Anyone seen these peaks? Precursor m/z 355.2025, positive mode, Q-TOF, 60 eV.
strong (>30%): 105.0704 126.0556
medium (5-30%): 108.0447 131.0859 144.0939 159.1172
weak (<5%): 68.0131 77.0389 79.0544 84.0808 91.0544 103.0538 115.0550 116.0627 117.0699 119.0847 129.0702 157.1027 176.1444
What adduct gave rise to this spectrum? [M+H]+
Which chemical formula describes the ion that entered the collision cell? C21H27N2O3+
Assign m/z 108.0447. C6H6NO+
Structurally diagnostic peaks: 91.0544 = benzyl/tropylium; 84.0808 = tetrahydropyridinium (piperidine type)
What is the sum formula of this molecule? C21H26N2O3
Detected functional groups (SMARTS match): amide, benzene ring, pyridine, piperidine
SMILES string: Cc1ccc(C2CCCCN2C(=O)CCn2c(C)cc(O)cc2=O)cc1
Proper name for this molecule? 4-hydroxy-6-methyl-1-{3-[2-(4-methylphenyl)piperidin-1-yl]-3-oxopropyl}-1,2-dihydropyridin-2-one
